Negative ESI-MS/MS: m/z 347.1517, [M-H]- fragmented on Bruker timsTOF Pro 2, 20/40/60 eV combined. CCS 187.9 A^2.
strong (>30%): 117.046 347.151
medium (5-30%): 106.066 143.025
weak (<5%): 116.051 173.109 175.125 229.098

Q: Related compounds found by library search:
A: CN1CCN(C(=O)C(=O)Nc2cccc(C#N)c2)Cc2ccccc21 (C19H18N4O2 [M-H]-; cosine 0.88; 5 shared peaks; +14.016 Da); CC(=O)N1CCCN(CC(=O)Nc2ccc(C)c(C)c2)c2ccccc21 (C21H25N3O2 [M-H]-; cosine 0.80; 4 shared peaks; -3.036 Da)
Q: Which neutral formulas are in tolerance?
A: C13H25F4N2O2P (0.0 ppm), C20H20N4O2 (+1.0 ppm), C10H27ClFN6O2P (-4.6 ppm), C16H28O6S (-4.8 ppm), C13H25N4O5P (+7.8 ppm); 62 CHNOPSFCl formulas within 10 ppm
Q: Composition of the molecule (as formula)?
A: C20H20N4O2
Q: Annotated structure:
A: CC1CN(C)c2ccccc2CN1C(=O)C(=O)Nc1ccc(C#N)cc1
